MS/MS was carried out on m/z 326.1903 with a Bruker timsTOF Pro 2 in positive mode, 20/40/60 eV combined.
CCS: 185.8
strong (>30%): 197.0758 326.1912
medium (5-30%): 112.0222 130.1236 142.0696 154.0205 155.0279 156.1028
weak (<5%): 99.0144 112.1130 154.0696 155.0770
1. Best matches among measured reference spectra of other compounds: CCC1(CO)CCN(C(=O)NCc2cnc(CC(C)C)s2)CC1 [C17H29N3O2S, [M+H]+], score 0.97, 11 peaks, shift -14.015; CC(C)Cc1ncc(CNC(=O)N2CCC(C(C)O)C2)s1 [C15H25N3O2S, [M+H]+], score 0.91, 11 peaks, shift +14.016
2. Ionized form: [M+H]+
3. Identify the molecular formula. C16H27N3O2S
4. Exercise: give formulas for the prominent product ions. 197.0758 C9H13N2OS+, 155.0279 C6H7N2OS+, 154.0205 C6H6N2OS+, 142.0696 C7H12NS+, 112.0222 C5H6NS+
5. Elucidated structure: CC(C)Cc1ncc(CNC(=O)N2CCC(C)(CO)CC2)s1
